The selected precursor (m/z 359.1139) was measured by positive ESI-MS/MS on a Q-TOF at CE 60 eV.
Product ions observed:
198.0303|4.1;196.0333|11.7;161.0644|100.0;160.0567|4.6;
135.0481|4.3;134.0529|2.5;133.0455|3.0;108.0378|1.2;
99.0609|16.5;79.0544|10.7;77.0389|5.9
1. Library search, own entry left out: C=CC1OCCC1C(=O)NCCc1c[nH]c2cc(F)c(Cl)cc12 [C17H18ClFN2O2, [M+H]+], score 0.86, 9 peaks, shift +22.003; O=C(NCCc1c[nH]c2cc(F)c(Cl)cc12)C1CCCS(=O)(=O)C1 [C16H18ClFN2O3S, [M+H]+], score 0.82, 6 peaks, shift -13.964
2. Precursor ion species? [M+H]+
3. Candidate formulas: C16H19FO8 (+0.6 ppm), C17H18ClF3N2O (+1.8 ppm), C11H19F5O7 (+4.3 ppm), C16H10N10O (+7.6 ppm); 106 CHNOPSFCl formulas within 10 ppm
4. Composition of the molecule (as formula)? C17H18ClF3N2O
5. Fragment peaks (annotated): 161.0644 C7H9F2NO+; 99.0609 C6H8F+; 79.0544 C6H7+
6. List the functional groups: amide, benzene ring, indole, aryl fluoride, aryl chloride
7. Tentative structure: O=C(NCCc1c[nH]c2cc(F)c(Cl)cc12)C1CCCC(F)(F)C1
8. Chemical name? N-[2-(5-chloro-6-fluoro-1H-indol-3-yl)ethyl]-3,3-difluorocyclohexane-1-carboxamide
